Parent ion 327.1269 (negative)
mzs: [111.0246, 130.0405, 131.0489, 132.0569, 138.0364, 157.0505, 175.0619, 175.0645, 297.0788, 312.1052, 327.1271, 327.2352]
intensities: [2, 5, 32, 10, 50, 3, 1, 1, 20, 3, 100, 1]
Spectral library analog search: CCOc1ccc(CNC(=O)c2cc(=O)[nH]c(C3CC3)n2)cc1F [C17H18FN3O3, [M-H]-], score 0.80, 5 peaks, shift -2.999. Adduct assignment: [M-H]-. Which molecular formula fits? C17H17FN4O2. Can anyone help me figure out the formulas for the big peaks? 297.0788 C15H10FN4O2-; 132.0569 C7H6N3-; 131.0489 C9H7O-. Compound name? N-[1-(3-fluoro-4-methoxyphenyl)ethyl]-2-methyl-3H-imidazo[4,5-b]pyridine-6-carboxamide. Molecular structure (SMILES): Cc1nc2cc(C(=O)NC(C)c3ccc(OC)c(F)c3)cnc2[nH]1. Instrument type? Bruker timsTOF Pro 2. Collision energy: 20/40/60 eV combined. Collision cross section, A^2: 187.3.
